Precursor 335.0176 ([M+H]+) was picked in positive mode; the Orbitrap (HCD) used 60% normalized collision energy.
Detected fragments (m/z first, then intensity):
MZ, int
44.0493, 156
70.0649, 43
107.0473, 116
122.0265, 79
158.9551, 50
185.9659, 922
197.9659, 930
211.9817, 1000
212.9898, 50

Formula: C10H15BrN4O2S
SMILES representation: C1C(CN(C)S(C)(=O)=O)CN1c1ncc(Br)cn1
What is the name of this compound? N-{[1-(5-bromopyrimidin-2-yl)azetidin-3-yl]methyl}-N-methylmethanesulfonamide
